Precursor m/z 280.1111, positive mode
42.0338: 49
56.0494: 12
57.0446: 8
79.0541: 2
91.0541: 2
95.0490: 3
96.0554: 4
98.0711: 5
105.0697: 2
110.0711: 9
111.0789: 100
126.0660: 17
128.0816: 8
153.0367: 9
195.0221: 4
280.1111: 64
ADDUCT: [M+H]+
FORMULA: C13H17N3O2S
SMILES: Cc1ccc(S(=O)(=O)Cc2nnc(C)n2C)cc1C
INSTRUMENT: Orbitrap ID-X, MSn scans merged into one pseudo-MS2
COLLISION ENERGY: stepped or merged NCE 20/30/40/60
